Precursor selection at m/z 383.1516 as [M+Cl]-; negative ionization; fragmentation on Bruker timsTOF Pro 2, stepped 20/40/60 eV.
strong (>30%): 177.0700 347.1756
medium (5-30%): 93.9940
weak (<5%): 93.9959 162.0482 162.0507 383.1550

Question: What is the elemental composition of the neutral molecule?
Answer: C14H28N4O4S
Question: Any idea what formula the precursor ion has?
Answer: C14H28ClN4O4S-
Question: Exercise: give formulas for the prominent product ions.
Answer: 347.1756 C14H27N4O4S-, 177.0700 C6H13N2O2S-
Question: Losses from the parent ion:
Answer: ClH (hydrogen chloride) to 347.1756
Question: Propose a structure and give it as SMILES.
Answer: O=C(NC(C)CN1CCOCC1)N1CCCC(NS(C)(=O)=O)C1
